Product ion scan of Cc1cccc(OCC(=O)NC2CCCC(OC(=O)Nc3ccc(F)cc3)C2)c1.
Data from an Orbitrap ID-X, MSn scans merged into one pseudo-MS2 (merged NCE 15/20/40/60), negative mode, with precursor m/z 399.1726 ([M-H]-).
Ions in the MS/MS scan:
mz = { 75.0087,92.0268,106.0425,106.0663,107.0503,204.1393,262.1448 };
int = { 8,9,4,32,100,69,32 };
